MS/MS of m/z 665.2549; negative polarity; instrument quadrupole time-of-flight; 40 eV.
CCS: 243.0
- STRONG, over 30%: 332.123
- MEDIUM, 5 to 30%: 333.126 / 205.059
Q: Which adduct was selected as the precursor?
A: [2M-H]-
Q: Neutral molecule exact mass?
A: 333.1300
Q: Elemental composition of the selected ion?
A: C28H35F6N6O6-
Q: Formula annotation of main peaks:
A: 332.123 C14H17F3N3O3-, 205.059 C8H8F3N2O-
Q: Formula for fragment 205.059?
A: C8H8F3N2O-
Q: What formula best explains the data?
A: C14H18F3N3O3
Q: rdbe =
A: 6
Q: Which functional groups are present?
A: carboxylic acid; tertiary amine; pyridine; morpholine; trifluoromethyl
Q: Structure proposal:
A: CN(CC(=O)O)CC1CN(c2cccc(C(F)(F)F)n2)CCO1
